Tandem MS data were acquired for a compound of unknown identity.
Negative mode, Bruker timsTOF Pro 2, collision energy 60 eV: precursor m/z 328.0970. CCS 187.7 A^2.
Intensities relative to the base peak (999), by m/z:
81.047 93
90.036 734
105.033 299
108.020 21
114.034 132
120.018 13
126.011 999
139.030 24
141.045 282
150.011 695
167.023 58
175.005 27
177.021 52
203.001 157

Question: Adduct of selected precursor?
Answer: [M-H]-
Question: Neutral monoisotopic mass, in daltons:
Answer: 329.1043
Question: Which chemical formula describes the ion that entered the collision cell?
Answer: C16H15ClN5O-
Question: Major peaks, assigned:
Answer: 203.001 C10H4ClN2O-; 141.045 C9H5N2-; 90.036 C6H4N-; 81.047 C4H5N2-
Question: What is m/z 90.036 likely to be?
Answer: C6H4N-
Question: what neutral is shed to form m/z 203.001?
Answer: C6H11N3
Question: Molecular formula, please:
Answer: C16H16ClN5O
Question: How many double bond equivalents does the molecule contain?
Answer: 11
Question: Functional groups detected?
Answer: amide; benzene ring; pyrazole; aryl chloride
Question: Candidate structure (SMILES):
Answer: CCCn1cc(NC(=O)c2cnn(-c3ccccc3Cl)c2)cn1
